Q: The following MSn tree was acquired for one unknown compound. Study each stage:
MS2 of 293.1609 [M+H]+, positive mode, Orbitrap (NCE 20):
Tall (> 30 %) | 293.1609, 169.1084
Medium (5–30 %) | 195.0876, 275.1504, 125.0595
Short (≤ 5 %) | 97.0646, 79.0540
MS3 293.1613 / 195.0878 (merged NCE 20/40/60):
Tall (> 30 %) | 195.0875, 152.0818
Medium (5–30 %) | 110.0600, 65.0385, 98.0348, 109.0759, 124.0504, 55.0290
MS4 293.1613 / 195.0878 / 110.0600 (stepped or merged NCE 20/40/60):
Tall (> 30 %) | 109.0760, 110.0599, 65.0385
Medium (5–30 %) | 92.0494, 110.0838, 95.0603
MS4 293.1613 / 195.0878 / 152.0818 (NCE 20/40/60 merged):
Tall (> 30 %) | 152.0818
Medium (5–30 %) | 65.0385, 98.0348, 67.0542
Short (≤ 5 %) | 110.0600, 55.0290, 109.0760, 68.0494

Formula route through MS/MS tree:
C14H21N4O3+, minus C6H10O gives C8H11N4O2+, minus C2H3N3O gives C6H8NO+
C14H21N4O3+, minus C6H10O gives C8H11N4O2+, minus CHNO gives C7H10N3O+
Which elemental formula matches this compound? C14H20N4O3
Tentative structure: [nH]1c(C2CCN(C(=O)C3CC4CCC3O4)CC2)n[nH]c1=O
State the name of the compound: 5-{1-[(1S,2R,4R)-7-oxabicyclo[2.2.1]heptane-2-carbonyl]piperidin-4-yl}-2,3-dihydro-1H-1,2,4-triazol-3-one
